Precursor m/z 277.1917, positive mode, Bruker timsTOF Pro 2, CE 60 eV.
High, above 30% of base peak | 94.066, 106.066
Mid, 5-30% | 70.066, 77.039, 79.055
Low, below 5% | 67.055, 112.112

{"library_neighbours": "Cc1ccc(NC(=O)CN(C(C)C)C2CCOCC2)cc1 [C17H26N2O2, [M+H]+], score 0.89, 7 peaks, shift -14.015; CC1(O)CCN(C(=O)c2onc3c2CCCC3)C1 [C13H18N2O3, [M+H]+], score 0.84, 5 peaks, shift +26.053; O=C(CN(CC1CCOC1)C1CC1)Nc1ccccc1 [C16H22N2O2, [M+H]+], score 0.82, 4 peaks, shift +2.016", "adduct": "[M+H]+", "candidate_formulas": "C13H25FN2O3 (-1.8 ppm), C16H24N2O2 (+2.3 ppm), C13H28N2O2S (-9.9 ppm); 8 CHNOPSFCl formulas within 10 ppm", "formula": "C16H24N2O2", "fragments": "106.066 C7H8N+, 94.066 C6H8N+, 79.055 C6H7+, 77.039 C6H5+, 70.066 C4H8N+", "diagnostic_ions": "77.039 = phenyl", "smiles": "CC(C)N(CC(=O)Nc1ccccc1)C1CCOCC1", "name": "2-[(oxan-4-yl)(propan-2-yl)amino]-N-phenylacetamide"}
